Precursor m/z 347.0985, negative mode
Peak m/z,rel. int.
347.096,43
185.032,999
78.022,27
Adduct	[M-H]-
Candidate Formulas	C14H11F3N8 (-0.3 ppm), C18H21ClN2OS (-1.5 ppm), C14H19F2N2O4P (+2.1 ppm), C13H15F3N4O4 (+3.6 ppm); 48 CHNOPSFCl formulas within 5 ppm
Formula	C14H11F3N8
Smiles	FC(F)(F)c1nc2ccccc2n1CCNc1ccc2nnnn2n1
Instrument	Orbitrap ID-X
Collision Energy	NCE 20/30/60 merged
